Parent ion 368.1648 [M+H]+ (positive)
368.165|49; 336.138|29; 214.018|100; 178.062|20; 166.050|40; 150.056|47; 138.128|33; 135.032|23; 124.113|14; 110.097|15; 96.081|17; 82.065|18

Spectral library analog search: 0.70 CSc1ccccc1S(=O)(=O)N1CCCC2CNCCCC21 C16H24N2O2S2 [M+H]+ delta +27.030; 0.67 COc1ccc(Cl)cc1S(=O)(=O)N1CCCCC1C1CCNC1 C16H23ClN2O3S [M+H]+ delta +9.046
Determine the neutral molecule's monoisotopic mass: 367.1566
Candidate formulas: C17H25N3O4S (+2.6 ppm), C16H27ClFNO5 (+3.7 ppm), C12H25F4N3O3S (+6.1 ppm); 69 CHNOPSFCl formulas within 10 ppm
Proposed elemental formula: C17H25N3O4S
Identity: methyl N-(4-{3,9-diazaspiro[5.5]undecane-3-sulfonyl}phenyl)carbamate
2D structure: COC(=O)Nc1ccc(S(=O)(=O)N2CCC3(CCNCC3)CC2)cc1
Instrument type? Bruker timsTOF Pro 2
Collision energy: 40 eV
CCS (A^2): 198.4
